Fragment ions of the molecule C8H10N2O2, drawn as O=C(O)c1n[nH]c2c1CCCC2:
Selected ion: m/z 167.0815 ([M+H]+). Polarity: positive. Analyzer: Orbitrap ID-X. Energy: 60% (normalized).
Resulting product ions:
53.038 , 30 [C4H5+] / 55.054 , 20 [C4H7+] / 65.038 , 17 / 67.054 , 100 / 77.038 , 29 / 80.049 , 34 / 91.054 , 25 / 94.065 , 39
95.049 , 51 / 121.039 , 36 [C6H5N2O+] / 149.071 , 77 [C8H9N2O+] / 167.082 , 92 [C8H11N2O2+]
